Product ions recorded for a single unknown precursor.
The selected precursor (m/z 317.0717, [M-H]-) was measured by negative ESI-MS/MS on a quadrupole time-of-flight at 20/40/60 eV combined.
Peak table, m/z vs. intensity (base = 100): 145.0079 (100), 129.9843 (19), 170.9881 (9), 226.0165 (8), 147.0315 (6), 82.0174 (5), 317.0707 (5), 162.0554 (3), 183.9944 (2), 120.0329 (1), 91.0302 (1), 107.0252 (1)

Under [M-H]-, neutral M equals 317.0717 + 1.0073 = 318.0790 Da.
Mass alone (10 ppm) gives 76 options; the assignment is C14H14N4O3S, error +1.0 ppm, RDBE 10.
Explaining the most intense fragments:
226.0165 C7H6N4O3S-, loss of C7H7
147.0315 C6H3N4O-, loss of C8H10O2S
145.0079 C4H5N2O2S-, loss of C10H8N2O
129.9843 C3H2N2O2S-, loss of C11H11N2O
82.0174 C3H2N2O-, loss of C11H11N2O2S
Fragment-to-structure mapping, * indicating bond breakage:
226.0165 *c1noc(Cn2ccnc2S(C)(=O)=O)n1
147.0315 *c1noc(Cn2ccnc2*)n1
145.0079 *n1ccnc1S(C)(=O)=O
129.9843 *n1ccnc1S(*)(=O)=O
In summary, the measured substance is CS(=O)(=O)c1nccn1Cc1nc(Cc2ccccc2)no1, of composition C14H14N4O3S.
